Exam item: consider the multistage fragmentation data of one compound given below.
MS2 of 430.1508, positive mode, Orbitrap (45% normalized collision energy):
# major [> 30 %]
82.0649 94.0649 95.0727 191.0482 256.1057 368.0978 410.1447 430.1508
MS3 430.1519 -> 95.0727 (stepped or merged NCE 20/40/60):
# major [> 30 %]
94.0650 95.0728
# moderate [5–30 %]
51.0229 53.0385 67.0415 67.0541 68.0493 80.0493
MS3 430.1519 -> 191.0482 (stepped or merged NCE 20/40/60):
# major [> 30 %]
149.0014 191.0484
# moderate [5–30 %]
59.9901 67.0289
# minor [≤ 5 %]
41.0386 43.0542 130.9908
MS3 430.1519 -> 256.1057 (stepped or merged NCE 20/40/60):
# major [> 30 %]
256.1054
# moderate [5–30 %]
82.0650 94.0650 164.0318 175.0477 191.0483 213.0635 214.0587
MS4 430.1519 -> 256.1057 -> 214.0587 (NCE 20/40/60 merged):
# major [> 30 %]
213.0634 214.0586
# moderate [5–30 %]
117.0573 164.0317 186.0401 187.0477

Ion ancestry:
C18H23F3N5O2S+ -(C6H10N2O2S)-> C12H13F3N3+ -(C3H6)-> C9H7F3N3+
{"adduct": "[M+H]+", "formula": "C18H22F3N5O2S", "smiles": "CC(C)n1cnc(S(=O)(=O)N2CCC3CN(c4ccc(C(F)(F)F)cn4)CC32)c1"}
